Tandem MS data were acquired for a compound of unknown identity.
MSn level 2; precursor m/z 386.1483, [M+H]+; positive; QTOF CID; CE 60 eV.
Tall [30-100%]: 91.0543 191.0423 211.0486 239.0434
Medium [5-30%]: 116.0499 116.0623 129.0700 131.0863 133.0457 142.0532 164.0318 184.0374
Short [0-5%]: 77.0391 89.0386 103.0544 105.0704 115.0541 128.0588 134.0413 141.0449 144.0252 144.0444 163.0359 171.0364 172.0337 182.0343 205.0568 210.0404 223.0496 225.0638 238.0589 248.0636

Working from [M+H]+: M = 386.1483 - 1.0073 = 385.1410 Da.
Note: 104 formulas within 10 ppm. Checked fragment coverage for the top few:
C16H16FN9O2 -0.2 ppm, 100%
C18H19F4N3O2 -0.8 ppm, 100%
C17H20N7O2P -1.5 ppm, 99%
C21H18F3N3O +2.1 ppm, 99%
Spectrum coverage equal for C21H18F3N3O and C16H16FN9O2. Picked C21H18F3N3O, +2.1 ppm, RDBE 13.
Subformula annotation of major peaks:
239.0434 C11H6F3N2O+, loss of C10H13N
211.0486 C10H6F3N2+, loss of C11H13NO
129.0700 C10H9+, loss of C11H10F3N3O
116.0499 C8H6N+, loss of C13H13F3N2O
115.0541 C9H7+, loss of C12H12F3N3O
103.0544 C8H7+, loss of C13H12F3N3O
91.0543 C7H7+, loss of C14H12F3N3O; benzyl/tropylium
Fragments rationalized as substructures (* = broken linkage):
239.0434 *C(=O)c1ccc(-n2ccc(C(F)(F)F)n2)cc1
211.0486 *c1ccc(-n2ccc(C(F)(F)F)n2)cc1
129.0700 *CCC(C*)c1ccccc1
91.0543 *C(*)c1ccccc1
What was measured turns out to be O=C(c1ccc(-n2ccc(C(F)(F)F)n2)cc1)N1CCC(c2ccccc2)C1, i.e. C21H18F3N3O.
